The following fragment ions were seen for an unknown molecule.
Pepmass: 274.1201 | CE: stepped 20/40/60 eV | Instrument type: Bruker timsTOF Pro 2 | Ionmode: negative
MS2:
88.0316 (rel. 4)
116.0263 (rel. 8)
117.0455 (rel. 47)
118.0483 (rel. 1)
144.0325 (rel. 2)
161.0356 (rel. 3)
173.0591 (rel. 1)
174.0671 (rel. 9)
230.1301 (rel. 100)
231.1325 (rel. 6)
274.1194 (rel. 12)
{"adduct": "[M-H]-", "neutral_mass": "275.1270", "precursor_ion": "C14H16N3O3-", "fragments": "230.1301 C13H16N3O-; 174.0671 C9H8N3O-; 117.0455 C7H5N2-", "neutral_losses": "CO2 (carbon dioxide) to 230.1301", "formula": "C14H17N3O3", "rdbe": "8", "groups": "carboxylic acid; amide; benzene ring; pyrazole", "smiles": "CCC(C)N(CC(=O)O)C(=O)c1n[nH]c2ccccc12"}
